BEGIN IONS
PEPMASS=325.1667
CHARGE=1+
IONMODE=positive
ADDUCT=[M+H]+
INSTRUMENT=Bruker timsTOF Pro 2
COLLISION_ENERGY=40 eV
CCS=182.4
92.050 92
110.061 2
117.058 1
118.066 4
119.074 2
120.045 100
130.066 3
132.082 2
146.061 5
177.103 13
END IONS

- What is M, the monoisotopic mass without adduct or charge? 324.1586
- Possible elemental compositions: C18H20N4O2 (+2.5 ppm), C14H28O6S (-3.8 ppm), C13H21ClN8 (+5.1 ppm), C11H17FN10O (+7.2 ppm), C11H25FN6S2 (+8.7 ppm); 34 CHNOPSFCl formulas within 10 ppm
- What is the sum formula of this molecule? C18H20N4O2
- Which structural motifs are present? amide, lactam, pyridine
- Canonical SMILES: Cc1ncccc1C(=O)NCC1CC(=O)N(C)C1c1cccnc1
